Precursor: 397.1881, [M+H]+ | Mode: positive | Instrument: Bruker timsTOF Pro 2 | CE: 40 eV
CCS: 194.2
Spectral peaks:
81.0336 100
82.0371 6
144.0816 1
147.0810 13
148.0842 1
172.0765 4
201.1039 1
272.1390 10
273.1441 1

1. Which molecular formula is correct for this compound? C21H24N4O4
2. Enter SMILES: C1(c2nn(CC(=O)NCc3ccco3)c(=O)n2CC)OCCC1c1ccccc1
